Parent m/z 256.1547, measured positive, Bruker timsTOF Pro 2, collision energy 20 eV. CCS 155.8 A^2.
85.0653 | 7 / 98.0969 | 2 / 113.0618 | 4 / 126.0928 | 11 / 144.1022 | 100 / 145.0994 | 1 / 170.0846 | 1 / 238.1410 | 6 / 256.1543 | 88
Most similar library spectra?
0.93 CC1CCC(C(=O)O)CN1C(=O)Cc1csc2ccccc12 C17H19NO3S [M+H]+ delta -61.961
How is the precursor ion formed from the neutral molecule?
[M+H]+
Mass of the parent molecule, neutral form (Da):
255.1471
Formula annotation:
C13H21NO4
Product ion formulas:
144.1022 C7H14NO2+, 126.0928 C7H12NO+, 85.0653 C5H9O+
Which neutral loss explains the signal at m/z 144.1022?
C6H8O2
Elucidated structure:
CC1CCC(C(=O)O)CN1C(=O)C1CCCOC1
